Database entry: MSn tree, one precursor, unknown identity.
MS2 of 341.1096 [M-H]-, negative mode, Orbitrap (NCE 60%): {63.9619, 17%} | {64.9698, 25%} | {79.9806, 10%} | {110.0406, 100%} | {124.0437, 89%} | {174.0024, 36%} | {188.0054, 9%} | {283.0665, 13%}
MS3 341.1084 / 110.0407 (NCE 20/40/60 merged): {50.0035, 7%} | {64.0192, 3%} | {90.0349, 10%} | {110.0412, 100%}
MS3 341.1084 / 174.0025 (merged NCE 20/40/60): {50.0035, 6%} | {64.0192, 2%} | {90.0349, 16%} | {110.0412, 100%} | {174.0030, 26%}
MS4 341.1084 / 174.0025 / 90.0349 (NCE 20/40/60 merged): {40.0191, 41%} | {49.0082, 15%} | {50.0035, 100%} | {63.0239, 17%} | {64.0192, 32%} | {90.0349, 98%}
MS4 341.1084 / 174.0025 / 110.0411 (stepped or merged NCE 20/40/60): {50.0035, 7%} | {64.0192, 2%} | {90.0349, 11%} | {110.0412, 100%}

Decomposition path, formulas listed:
C14H18FN4O3S-, minus C8H13N3O3S gives C6H5FN-
C14H18FN4O3S-, minus C5H14FN3O2 gives C9H4NOS-, minus C3OS gives C6H4N-
Determine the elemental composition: C14H19FN4O3S. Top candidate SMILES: CC(CO)NS(=O)(=O)c1cc(F)ccc1NCc1ccn(C)n1.
